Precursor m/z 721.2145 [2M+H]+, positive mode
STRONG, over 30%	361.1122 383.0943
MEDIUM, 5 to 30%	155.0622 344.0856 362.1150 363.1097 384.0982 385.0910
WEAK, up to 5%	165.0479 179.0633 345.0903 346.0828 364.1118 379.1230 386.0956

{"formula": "C19H18ClFN2O2", "groups": "amide; benzene ring; aryl fluoride; aryl chloride", "smiles": "CC1CC(C(=O)Nc2ccc(F)c(C(N)=O)c2)(c2cccc(Cl)c2)C1", "instrument": "Bruker timsTOF Pro 2", "collision_energy": "40 eV", "ccs": "254.1"}
